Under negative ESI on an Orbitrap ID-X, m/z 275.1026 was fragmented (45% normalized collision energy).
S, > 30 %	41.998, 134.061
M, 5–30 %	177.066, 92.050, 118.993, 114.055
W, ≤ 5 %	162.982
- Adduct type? [M-H]-
- Main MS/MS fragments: 177.066 C9H9N2O2-, 134.061 C8H8NO-, 114.055 C5H8NO2-, 92.050 C6H6N-, 41.998 CNO-
- Deduce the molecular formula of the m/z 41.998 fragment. CNO-
- Single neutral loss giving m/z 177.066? C5H6O2
- Formula: C14H16N2O4
- Degree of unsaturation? 8
- What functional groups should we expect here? carboxylic acid; amide; benzene ring
- Top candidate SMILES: CC(=O)Nc1ccc(C(=O)NCC2(C(=O)O)CC2)cc1
